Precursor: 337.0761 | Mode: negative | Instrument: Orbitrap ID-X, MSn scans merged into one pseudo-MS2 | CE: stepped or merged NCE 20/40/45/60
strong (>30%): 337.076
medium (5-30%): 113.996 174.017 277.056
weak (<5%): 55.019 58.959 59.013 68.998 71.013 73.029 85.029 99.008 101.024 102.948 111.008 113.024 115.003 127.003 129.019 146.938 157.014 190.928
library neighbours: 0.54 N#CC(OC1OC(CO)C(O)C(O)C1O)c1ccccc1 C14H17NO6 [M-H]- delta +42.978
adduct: [M-H]-
neutral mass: 338.0849
candidate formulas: C16H18O6S (+2.9 ppm), C11H16ClF5N2O2 (+3.9 ppm), C12H18O11 (-4.5 ppm); 48 CHNOPSFCl formulas within 5 ppm
formula: C12H18O11
fragments: 277.056 C10H13O9-, 174.017 C6H6O6-, 113.996 C4H2O4-
diagnostic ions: 113.024 = hexuronic-acid or hexose ring fragment
class: Fatty acyl glycosides
groups: lactone; alcohol; glycoside
name: ascorbyl glucoside
smiles: O=C1OC(C(O)CO)C(O)=C1OC1OC(CO)C(O)C(O)C1O
reported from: Lycium barbarum
